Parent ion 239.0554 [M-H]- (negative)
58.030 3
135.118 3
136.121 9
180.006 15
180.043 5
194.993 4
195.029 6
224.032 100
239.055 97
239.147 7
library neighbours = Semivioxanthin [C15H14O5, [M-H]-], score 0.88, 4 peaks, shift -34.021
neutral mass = 240.0634
formula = C11H12O6
precursor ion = C11H11O6-
smiles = COc1c(O)cc2c(c1O)C(C(C)O)OC2=O
instrument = Orbitrap ID-X
collision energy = NCE 20%
